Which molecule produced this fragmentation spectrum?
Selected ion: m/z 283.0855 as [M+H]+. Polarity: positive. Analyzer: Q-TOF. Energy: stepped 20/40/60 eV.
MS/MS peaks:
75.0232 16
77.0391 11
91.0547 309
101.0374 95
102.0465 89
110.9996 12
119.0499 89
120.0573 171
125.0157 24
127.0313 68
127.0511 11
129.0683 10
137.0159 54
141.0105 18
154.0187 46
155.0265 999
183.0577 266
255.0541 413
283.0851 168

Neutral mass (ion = [M+H]+): 283.0855 - 1.0073 = 282.0782 Da.
Accurate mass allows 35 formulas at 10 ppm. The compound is C13H15ClN2O3 (+3.9 ppm, 7 rings plus double bonds).
Going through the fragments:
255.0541 C11H12ClN2O3+, loss of ethylene (C2H4)
183.0577 C10H12ClO+, loss of C3H4N2O2
155.0265 C8H8ClO+, loss of C5H8N2O2
137.0159 C8H6Cl+, loss of C5H10N2O3
127.0313 C7H8Cl+, loss of C6H8N2O3
119.0499 C8H7O+, loss of C5H9ClN2O2
102.0465 C8H6+, loss of C5H10ClN2O3
101.0374 C8H5+, loss of C5H11ClN2O3
91.0547 C7H7+, loss of C6H9ClN2O3; benzyl/tropylium
The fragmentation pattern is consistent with c1(OCC)ccc(Cl)cc1CCN1C(=O)CNC1=O, formula C13H15ClN2O3.
